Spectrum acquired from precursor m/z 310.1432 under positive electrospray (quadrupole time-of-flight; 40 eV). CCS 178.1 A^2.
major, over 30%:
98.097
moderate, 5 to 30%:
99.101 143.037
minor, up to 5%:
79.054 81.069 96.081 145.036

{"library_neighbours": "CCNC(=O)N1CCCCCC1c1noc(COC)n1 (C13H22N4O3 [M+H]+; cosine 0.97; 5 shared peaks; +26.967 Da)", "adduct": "[M+H]+", "neutral_mass": "309.1356", "candidate_formulas": "C14H20ClN5O (+0.9 ppm), C12H25ClN3O2P (-4.4 ppm), C13H25Cl2N3O (-5.0 ppm), C17H18F3NO (+6.1 ppm); 35 CHNOPSFCl formulas within 10 ppm", "formula": "C14H20ClN5O", "smiles": "Cc1nn(Cc2nc(C3CCCCCN3)no2)c(C)c1Cl"}
